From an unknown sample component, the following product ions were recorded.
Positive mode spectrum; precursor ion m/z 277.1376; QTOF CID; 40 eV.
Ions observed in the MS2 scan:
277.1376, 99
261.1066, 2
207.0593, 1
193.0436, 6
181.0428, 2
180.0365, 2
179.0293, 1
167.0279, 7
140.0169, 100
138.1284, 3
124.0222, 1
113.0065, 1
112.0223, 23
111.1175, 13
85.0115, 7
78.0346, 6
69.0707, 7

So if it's [M+H]+, the molecule itself is 277.1376 - 1.0073 = 276.1303 Da.
Formula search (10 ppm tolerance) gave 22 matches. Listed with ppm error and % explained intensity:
C12H21FN2O2S -1.6 ppm, 80%
C15H20N2OS +2.5 ppm, 87%
C8H17FN8S +8.1 ppm, 21%
C12H24N2OS2 -9.7 ppm, 21%
Record: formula C15H20N2OS; mass accuracy +2.5 ppm; RDBE 7; chosen by fragment support.
Product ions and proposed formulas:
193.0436 C9H9N2OS+, loss of C6H12
167.0279 C7H7N2OS+, loss of C8H14
111.1175 C8H15+, loss of C7H6N2OS
69.0707 C5H9+, loss of C10H12N2OS
Fragments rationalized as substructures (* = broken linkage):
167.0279 *c1nc2sc(C)cc2c(=O)[nH]1
111.1175 *C1CCCC(C)(C)C1
Assigned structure Cc1cc2c(=O)[nH]c(C3CCCC(C)(C)C3)nc2s1; molecular formula C15H20N2OS.
